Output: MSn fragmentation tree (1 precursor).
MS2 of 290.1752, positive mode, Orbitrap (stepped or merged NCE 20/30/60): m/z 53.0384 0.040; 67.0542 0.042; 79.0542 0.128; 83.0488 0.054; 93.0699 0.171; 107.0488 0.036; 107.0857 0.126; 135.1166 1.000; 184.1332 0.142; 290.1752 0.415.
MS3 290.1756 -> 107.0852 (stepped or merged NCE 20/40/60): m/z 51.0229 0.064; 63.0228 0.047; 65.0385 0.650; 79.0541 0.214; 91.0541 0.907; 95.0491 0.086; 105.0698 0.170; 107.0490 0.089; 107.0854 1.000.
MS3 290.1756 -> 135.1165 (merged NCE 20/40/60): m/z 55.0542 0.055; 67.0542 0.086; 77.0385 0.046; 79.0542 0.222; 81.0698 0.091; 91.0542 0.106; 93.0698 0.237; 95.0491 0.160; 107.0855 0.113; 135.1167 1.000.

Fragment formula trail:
C17H24NO3+ -(C9H13NO3)-> C8H11+
C17H24NO3+ -(C7H9NO3)-> C10H15+
1. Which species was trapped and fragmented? [M+H]+
2. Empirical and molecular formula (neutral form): C17H23NO3
3. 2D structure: COCc1ccc(C(=O)NC23CC4CC(CC(C4)C2)C3)o1
